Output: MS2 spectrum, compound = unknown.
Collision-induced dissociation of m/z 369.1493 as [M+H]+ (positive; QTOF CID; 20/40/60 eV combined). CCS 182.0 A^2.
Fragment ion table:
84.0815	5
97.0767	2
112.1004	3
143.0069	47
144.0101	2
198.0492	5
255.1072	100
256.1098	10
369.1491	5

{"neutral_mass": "368.1415", "precursor_ion": "C17H23ClFN4O2+", "fragments": "255.1072 C13H17ClFN2+; 198.0492 C10H10ClFN+; 143.0069 C7H5ClF+; 112.1004 C6H12N2+; 84.0815 C5H10N+", "formula": "C17H22ClFN4O2", "rdbe": "8", "groups": "methoxy; tertiary amine; benzene ring; piperazine; aryl fluoride; aryl chloride", "smiles": "COCc1noc(C(C)N2CCN(Cc3ccc(F)cc3Cl)CC2)n1"}
